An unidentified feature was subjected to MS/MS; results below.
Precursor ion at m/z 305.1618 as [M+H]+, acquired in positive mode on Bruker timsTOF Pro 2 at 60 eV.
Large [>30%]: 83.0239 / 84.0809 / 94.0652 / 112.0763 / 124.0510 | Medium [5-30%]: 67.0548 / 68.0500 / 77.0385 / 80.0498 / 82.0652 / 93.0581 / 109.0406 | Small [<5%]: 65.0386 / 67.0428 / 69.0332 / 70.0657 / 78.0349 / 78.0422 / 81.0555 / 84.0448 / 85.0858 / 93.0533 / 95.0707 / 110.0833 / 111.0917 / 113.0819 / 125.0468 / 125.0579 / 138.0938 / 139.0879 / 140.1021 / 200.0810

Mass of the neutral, [M+H]+ basis: 305.1618 - 1.0073 = 304.1545 Da
Within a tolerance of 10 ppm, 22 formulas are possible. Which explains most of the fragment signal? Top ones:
C13H25N2O4P -2.2 ppm, 98%
C15H20N4O3 +3.2 ppm, 98%
C9H21N8O2P +6.6 ppm, 98%
Candidate C15H20N4O3 preferred (+3.2 ppm, RDBE 8); candidates such as C13H25N2O4P achieve the same coverage only with more heteroatom kinds.
Sub-formulas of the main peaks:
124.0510 C5H6N3O+, loss of C10H15NO2
112.0763 C6H10NO+, loss of C9H11N3O2
94.0652 C6H8N+, loss of C9H13N3O3
84.0809 C5H10N+, loss of C10H11N3O3; tetrahydropyridinium (piperidine type)
83.0239 C3H3N2O+, loss of C12H18N2O2
What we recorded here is 2-methyl-1-{4-[3-(2-methyl-1,3-oxazol-4-yl)-1,2,4-oxadiazol-5-yl]piperidin-1-yl}propan-1-one, with formula C15H20N4O3 and SMILES Cc1nc(-c2noc(C3CCN(C(=O)C(C)C)CC3)n2)co1.
